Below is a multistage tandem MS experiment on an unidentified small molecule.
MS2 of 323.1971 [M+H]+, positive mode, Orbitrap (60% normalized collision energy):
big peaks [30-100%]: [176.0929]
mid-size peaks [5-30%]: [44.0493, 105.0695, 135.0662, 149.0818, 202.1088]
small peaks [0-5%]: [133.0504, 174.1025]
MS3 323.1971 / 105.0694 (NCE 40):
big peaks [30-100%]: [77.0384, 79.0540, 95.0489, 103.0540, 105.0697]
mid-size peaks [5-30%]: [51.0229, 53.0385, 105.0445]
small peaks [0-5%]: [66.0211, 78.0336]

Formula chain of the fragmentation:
C18H23N6+, minus C10H14N6 gives C8H9+
1. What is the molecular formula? C18H22N6
2. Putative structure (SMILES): Cn1cnc2c(N3CCN(CCc4ccccc4)CC3)ncnc21
